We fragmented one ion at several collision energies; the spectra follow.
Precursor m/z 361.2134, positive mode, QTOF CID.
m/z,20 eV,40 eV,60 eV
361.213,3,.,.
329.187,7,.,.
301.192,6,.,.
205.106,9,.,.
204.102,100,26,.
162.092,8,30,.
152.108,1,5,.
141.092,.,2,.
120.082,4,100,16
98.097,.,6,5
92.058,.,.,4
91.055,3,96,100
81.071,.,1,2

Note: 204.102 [C12H14NO2+] is the top peak at low CE, replaced by 91.055 [C7H7+] once the energy is high.
{"adduct": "[M+H]+", "formula": "C20H28N2O4", "smiles": "COC(=O)C1(NC(=O)CCN(Cc2ccccc2)C(C)=O)CCCCC1"}
